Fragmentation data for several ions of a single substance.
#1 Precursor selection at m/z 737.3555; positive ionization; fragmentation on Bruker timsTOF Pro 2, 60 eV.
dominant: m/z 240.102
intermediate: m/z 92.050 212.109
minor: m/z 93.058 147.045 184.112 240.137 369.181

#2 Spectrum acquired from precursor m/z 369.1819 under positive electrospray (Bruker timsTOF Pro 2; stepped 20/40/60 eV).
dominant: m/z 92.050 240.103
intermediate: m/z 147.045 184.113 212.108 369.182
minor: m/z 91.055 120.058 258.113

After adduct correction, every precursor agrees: 368.1741 from 737.3555 as [2M+H]+; 368.1746 from 369.1819 as [M+H]+.
1. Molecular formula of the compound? C21H24N2O4
2. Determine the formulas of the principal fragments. from the [2M+H]+ precursor, 369.181 C21H25N2O4+; 240.102 C15H14NO2+; 212.109 C14H14NO+; 147.045 C9H7O2+; 92.050 C6H6N+
3. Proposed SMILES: Cc1cc(C(=O)N2CCCC(C(=O)O)C2)cc(C)c1OCc1cccnc1
4. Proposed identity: 1-{3,5-dimethyl-4-[(pyridin-3-yl)methoxy]benzoyl}piperidine-3-carboxylic acid
